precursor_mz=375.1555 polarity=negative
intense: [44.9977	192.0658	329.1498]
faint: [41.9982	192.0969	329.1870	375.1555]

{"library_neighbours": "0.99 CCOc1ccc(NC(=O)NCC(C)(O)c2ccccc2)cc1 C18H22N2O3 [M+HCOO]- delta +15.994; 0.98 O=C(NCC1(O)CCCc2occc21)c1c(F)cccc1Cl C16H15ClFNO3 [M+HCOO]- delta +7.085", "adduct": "[M+HCOO]-", "formula": "C18H22N2O4", "precursor_ion": "C19H23N2O6-", "neutral_losses": "CH2O2 (formic acid from the adduct) to 329.1498", "smiles": "C1CCC(O)(CNC(=O)Nc2ccc(OCC)cc2)c2ccoc21", "instrument": "Orbitrap ID-X", "collision_energy": "15% (normalized)"}
